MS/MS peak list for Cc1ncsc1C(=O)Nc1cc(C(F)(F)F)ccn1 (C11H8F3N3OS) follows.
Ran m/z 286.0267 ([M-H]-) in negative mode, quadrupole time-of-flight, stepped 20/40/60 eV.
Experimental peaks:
m/z: 286.0270 | int: 1.000 | label: C11H7F3N3OS- / m/z: 187.0119 | int: 0.321 | label: C7H2F3N2O- / m/z: 98.0075 | int: 0.573 | label: C4H4NS- / m/z: 70.9970 | int: 0.546 / m/z: 68.9958 | int: 0.025 | label: CF3-
